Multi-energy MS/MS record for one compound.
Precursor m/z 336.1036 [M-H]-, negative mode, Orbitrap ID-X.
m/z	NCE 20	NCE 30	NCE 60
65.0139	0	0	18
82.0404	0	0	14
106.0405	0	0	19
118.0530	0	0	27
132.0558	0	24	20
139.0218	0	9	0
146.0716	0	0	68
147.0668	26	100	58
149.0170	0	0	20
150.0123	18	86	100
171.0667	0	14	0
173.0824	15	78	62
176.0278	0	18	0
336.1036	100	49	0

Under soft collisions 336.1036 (C16H14N7S-) leads; under hard collisions 150.0123 (C6H4N3S-) leads.
Question: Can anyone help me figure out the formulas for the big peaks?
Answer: 176.0278 C8H6N3S-, 173.0824 C9H9N4-, 171.0667 C9H7N4-, 150.0123 C6H4N3S-, 149.0170 C7H5N2S-, 147.0668 C7H7N4-, 146.0716 C8H8N3-, 132.0558 C7H6N3-
Question: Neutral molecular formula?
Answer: C16H15N7S
Question: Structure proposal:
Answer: Cc1cc(NC2CN(c3ncnc4ccsc34)C2)n2nccc2n1
